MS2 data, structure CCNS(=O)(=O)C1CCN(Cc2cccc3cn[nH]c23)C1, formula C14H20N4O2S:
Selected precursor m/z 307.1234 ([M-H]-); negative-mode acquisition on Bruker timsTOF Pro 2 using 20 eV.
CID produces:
63.9652; 5 | 64.9713; 3 (HO2S-) | 108.0130; 100 (C2H6NO2S-) | 117.0444; 3 (C7H5N2-) | 198.1034; 35 (C12H12N3-) | 307.1229; 98 (C14H19N4O2S-).
